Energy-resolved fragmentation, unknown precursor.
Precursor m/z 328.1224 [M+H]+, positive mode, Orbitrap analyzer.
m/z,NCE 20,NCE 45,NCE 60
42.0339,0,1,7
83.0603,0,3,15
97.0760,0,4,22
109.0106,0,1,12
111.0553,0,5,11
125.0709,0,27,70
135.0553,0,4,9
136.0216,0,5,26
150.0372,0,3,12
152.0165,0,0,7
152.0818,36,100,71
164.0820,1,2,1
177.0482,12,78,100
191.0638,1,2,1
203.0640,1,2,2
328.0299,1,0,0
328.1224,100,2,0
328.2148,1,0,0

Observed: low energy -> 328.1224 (C16H18N5OS+) base peak; high energy -> 177.0482 (C9H9N2S+) base peak.
1. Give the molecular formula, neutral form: C16H17N5OS
2. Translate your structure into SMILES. COc1nccnc1N1CCN(c2nsc3ccccc23)CC1
3. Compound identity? 3-[4-(3-methoxypyrazin-2-yl)piperazin-1-yl]-1,2-benzothiazole
